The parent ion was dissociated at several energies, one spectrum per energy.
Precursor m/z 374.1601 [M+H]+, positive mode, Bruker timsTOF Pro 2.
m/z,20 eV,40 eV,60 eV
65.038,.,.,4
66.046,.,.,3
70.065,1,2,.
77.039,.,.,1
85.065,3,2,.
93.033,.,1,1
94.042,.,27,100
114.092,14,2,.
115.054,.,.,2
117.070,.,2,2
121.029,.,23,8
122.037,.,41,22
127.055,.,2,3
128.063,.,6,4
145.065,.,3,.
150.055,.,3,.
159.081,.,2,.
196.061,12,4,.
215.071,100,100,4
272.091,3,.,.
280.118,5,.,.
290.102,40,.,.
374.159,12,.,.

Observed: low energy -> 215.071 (C13H11O3+) base peak; high energy -> 94.042 (C6H6O+) base peak.
{"fragments": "290.102 C15H16NO5+; 215.071 C13H11O3+; 196.061 C9H10NO4+; 122.037 C7H6O2+; 121.029 C7H5O2+; 114.092 C6H12NO+; 94.042 C6H6O+", "formula": "C20H23NO6", "smiles": "Cc1oc(C(=O)N(CC(=O)O)C2CCOCC2)cc1COc1ccccc1"}
